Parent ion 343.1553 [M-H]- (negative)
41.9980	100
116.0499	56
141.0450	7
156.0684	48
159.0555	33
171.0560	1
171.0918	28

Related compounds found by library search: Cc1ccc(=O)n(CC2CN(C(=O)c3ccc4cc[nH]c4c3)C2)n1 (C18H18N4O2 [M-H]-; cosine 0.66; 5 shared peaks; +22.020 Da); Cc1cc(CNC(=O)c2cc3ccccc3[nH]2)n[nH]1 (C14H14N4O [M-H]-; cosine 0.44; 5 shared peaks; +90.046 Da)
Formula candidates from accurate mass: C18H26F2O2S (+1.2 ppm), C17H25FO6 (-2.7 ppm), C21H20N4O (-3.3 ppm), C14H25N4O4P (+3.6 ppm), C21H25FOS (+4.5 ppm); 26 CHNOPSFCl formulas within 5 ppm
Formula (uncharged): C21H20N4O
Anyone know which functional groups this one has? amide, benzene ring, indole, pyrazole
Tentative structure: c1cc(CCNC(=O)c2cc3ccccc3[nH]2)ccc1-c1ccnn1C
Putative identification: N-{2-[4-(1-methyl-1H-pyrazol-5-yl)phenyl]ethyl}-1H-indole-2-carboxamide
Instrument: Orbitrap ID-X
Collision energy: NCE 60%
